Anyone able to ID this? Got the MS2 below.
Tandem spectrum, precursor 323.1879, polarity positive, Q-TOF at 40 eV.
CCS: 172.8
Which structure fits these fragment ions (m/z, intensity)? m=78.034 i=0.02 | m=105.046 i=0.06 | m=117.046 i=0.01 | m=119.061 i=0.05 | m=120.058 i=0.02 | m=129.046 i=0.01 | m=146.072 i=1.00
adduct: [M+H]+
neutral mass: 322.1794
fragments: 146.072 C8H8N3+, 119.061 C7H7N2+, 105.046 C6H5N2+
formula: C19H22N4O
groups: tertiary amine; nitrile; benzene ring; pyridine; morpholine
smiles: CN(CC1OCCN(C)C1c1ccccc1)c1ncccc1C#N
